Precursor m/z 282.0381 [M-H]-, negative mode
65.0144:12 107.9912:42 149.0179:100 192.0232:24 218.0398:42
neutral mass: 283.0449
candidate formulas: C10H13Cl2F2N3 (-0.3 ppm), C11H13N3O2S2 (+1.6 ppm), C11H10FN3O3S (+9.5 ppm), C11H5F4N5 (-9.7 ppm); 45 CHNOPSFCl formulas within 10 ppm
formula: C11H13N3O2S2
fragments: 218.0398 C10H8N3OS-; 192.0232 C8H6N3OS-; 149.0179 C7H5N2S-; 65.0144 C3HN2-
smiles: CS(=O)CCNC(=O)c1cc(-c2cccs2)n[nH]1
instrument: Bruker timsTOF Pro 2
collision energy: 40 eV
ccs: 167.1
